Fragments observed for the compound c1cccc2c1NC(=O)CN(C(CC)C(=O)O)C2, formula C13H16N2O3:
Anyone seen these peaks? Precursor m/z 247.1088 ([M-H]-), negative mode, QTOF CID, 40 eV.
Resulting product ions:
106.0665: 100
116.0496: 39
117.0437: 20
131.0380: 18
132.0444: 65
133.0764: 36
140.0339: 18
144.0810: 15
CCS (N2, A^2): 155.7
